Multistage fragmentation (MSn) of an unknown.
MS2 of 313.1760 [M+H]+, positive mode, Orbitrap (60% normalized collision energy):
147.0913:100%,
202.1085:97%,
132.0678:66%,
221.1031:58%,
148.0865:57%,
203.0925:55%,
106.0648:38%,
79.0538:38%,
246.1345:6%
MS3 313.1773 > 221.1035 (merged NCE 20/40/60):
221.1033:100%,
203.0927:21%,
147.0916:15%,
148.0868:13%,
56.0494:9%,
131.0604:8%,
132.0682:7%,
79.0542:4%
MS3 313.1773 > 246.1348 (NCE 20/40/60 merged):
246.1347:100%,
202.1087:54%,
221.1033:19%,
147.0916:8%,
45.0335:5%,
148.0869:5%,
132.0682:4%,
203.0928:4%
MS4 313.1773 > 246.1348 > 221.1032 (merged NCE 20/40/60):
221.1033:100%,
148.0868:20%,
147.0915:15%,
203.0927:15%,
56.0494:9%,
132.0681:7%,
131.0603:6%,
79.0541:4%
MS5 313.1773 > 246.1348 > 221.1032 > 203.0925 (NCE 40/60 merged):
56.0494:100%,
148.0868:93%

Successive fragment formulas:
C16H21N6O+ -(C4H5N)-> C12H16N5O+
What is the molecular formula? C16H20N6O. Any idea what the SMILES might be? Cc1nn(C)c(C)c1-c1cc(C(=O)NCCn2cccc2)[nH]n1.
